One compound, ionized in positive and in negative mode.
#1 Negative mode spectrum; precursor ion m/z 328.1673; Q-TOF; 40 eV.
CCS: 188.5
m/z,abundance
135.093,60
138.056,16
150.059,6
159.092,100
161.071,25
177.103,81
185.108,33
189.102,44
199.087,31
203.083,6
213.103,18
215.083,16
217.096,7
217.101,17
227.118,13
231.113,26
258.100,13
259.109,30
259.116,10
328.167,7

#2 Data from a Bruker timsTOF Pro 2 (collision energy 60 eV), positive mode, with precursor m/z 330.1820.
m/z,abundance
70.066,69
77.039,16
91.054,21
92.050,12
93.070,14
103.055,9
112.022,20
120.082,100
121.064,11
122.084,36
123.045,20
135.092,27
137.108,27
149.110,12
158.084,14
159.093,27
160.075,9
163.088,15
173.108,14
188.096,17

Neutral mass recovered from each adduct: 329.1746 from 328.1673 as [M-H]-; 329.1747 from 330.1820 as [M+H]+.
Q: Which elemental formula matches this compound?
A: C18H23N3O3
Q: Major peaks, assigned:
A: from the [M-H]- precursor, 189.102 C11H13N2O-; 185.108 C12H13N2-; 177.103 C10H13N2O-; 159.092 C10H11N2-; 135.093 C8H11N2-
Q: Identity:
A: 1-cyclopropyl-N-(3-acetamido-2,4-dimethylphenyl)-5-oxopyrrolidine-3-carboxamide
Q: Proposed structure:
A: CC(=O)Nc1c(C)ccc(NC(=O)C2CC(=O)N(C3CC3)C2)c1C
